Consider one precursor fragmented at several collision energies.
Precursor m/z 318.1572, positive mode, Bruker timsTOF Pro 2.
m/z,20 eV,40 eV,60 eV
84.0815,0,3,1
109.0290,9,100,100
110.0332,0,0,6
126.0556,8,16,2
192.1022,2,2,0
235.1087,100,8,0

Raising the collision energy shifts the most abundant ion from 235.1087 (C12H15N2O3+) to 109.0290 (C6H5O2+).
Ionization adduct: [M+H]+. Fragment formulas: 235.1087 C12H15N2O3+, 126.0556 C6H8NO2+, 109.0290 C6H5O2+. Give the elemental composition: C15H19N5O3. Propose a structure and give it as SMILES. Cc1ccc(C(=O)NC2CCN(C(=O)Nc3cn[nH]c3)CC2)o1.
